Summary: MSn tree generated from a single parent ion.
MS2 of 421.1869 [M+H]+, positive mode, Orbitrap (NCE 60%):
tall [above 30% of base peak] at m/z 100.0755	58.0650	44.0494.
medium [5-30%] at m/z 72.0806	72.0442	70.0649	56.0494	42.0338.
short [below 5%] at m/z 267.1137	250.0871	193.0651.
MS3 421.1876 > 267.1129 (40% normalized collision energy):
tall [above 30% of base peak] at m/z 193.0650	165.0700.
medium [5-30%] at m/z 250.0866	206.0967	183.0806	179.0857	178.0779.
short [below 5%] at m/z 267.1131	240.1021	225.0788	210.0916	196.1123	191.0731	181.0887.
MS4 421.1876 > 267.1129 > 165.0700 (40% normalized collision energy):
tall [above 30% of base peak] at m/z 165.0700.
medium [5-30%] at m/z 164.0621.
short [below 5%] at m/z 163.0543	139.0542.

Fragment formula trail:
C23H25N4O4+ -(C7H10N2O2)-> C16H15N2O2+
Q: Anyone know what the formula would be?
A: C23H24N4O4
Q: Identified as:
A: brensocatib
Q: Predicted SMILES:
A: Cn1c(=O)oc2ccc(-c3ccc(CC(C#N)NC(=O)C4CNCCCO4)cc3)cc21
